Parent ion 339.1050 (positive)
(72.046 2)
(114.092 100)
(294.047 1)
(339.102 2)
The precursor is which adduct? [M+H]+. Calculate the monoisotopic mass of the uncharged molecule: 338.0968. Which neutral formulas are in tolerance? C7H21Cl2FN8S (+1.9 ppm), C15H19ClN4OS (+2.7 ppm), C12H14F4N4O3 (-7.3 ppm), C10H13F3N6O4 (+7.9 ppm), C14H18ClF3N2O2 (-9.4 ppm); 88 CHNOPSFCl formulas within 10 ppm. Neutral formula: C15H19ClN4OS. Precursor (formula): C15H20ClN4OS+. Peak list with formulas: 114.092 C6H12NO+. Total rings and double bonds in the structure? 8. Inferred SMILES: CN(C)C(=O)CCCSc1nnc(-c2cccc(Cl)c2)n1C. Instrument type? Bruker timsTOF Pro 2. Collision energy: 20 eV. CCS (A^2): 182.6.
